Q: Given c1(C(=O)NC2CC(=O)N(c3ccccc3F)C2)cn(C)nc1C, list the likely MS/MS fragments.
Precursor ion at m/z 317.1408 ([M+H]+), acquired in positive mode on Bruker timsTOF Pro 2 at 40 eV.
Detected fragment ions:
Major: [178.067	150.072]
Moderate: [140.082	135.049	130.066	123.056	122.041]
Minor: [103.054	97.076]
